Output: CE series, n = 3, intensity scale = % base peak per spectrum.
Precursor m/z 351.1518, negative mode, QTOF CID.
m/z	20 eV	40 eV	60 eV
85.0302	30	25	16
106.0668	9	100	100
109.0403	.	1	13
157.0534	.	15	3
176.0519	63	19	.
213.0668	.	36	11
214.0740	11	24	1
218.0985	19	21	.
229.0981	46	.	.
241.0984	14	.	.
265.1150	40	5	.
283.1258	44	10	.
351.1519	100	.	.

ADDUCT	[M-H]-
FRAGMENTS	283.1258 C17H16FN2O-; 265.1150 C17H14FN2-; 241.0984 C14H13N2O2-; 229.0981 C13H13N2O2-; 214.0740 C12H10N2O2-; 213.0668 C12H9N2O2-; 176.0519 C10H7FNO-; 157.0534 C10H7NO-
FORMULA	C21H21FN2O2
SMILES	CN(C(=O)C1CC1)c1ccccc1C(=O)NC1CC1c1ccc(F)cc1
